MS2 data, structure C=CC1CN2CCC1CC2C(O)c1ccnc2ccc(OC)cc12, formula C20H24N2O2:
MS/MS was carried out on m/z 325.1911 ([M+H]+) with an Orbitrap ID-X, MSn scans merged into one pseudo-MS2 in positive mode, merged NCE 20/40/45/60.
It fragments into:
79.0542/29
81.0698/32
89.0386/16
90.0464/10
102.0464/12
115.0543/17
117.0573/54
141.0574/43
142.0652/11
143.0730/16
145.0523/17
154.0652/15
160.0758/63
166.0653/11
169.0524/44
172.0759/60
184.0759/61
186.0916/40
307.1808/20
325.1912/100
